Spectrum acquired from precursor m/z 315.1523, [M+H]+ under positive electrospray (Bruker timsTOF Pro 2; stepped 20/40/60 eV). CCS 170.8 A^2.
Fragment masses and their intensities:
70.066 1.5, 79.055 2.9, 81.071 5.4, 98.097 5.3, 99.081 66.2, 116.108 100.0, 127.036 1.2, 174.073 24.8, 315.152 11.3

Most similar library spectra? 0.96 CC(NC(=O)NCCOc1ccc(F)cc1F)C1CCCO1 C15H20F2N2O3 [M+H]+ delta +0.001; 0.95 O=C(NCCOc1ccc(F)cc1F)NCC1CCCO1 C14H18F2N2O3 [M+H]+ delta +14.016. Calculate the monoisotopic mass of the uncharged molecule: 314.1442. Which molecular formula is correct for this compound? C15H20F2N2O3. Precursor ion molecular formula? C15H21F2N2O3+. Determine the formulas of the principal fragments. 174.073 C8H10F2NO+; 116.108 C6H14NO+; 99.081 C6H11O+. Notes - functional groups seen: urea, benzene ring, aryl fluoride. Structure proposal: CC(NC(=O)NCCOc1ccc(F)c(F)c1)C1CCCO1.
